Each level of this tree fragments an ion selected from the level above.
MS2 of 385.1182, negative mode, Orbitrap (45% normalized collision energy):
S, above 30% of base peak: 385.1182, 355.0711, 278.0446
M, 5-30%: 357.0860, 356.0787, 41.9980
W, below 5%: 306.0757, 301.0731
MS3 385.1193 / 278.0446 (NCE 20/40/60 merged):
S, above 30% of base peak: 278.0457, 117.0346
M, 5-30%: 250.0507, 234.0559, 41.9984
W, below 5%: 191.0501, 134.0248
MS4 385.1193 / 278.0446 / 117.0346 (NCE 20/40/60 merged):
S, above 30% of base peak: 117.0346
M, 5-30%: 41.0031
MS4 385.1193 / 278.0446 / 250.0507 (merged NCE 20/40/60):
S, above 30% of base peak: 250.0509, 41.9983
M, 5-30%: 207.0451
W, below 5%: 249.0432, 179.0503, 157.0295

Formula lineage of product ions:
C23H17N2O4-, minus C7H9N gives C16H8NO4-, minus C8H3NO3 gives C8H5O-
C23H17N2O4-, minus C7H9N gives C16H8NO4-, minus CO gives C15H8NO3-
adduct: [M-H]-
formula: C23H18N2O4
class: Flavonoids
smiles: CCOc1ccccc1-c1cc(=O)c2ccc(NC(=O)c3ccncc3)cc2o1
